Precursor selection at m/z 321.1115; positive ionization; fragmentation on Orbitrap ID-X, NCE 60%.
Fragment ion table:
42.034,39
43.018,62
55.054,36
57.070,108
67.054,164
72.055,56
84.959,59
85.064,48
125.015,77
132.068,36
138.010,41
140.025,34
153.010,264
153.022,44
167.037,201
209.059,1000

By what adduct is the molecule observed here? [M+H]+. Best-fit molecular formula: C15H17ClN4O2. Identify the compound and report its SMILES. Cn1nc(-c2ccccc2Cl)nc1NC(=O)C1CCOCC1. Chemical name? N-[3-(2-chlorophenyl)-1-methyl-1H-1,2,4-triazol-5-yl]oxane-4-carboxamide.
